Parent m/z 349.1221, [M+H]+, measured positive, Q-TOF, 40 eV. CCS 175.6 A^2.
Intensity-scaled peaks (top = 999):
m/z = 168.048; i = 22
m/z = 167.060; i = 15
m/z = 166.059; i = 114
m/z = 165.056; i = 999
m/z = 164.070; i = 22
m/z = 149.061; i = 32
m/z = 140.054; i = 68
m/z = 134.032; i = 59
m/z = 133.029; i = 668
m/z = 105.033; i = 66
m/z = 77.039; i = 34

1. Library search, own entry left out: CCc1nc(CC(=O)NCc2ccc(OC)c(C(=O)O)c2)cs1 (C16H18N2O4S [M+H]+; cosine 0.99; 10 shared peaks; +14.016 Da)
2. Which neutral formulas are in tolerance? C17H20N2O4S (+1.3 ppm), C9H16F4N6O4 (-6.0 ppm), C13H13F5N6 (+7.6 ppm), C14H16N6O5 (-9.7 ppm); 93 CHNOPSFCl formulas within 10 ppm
3. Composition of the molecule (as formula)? C17H20N2O4S
4. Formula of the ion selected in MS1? C17H21N2O4S+
5. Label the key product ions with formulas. 165.056 C9H9O3+; 149.061 C9H9O2+; 140.054 C7H10NS+; 133.029 C8H5O2+; 105.033 C7H5O+; 77.039 C6H5+
6. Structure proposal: COc1ccc(CNC(=O)Cc2csc(C(C)C)n2)cc1C(=O)O
7. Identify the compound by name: 2-methoxy-5-({2-[2-(propan-2-yl)-1,3-thiazol-4-yl]acetamido}methyl)benzoic acid
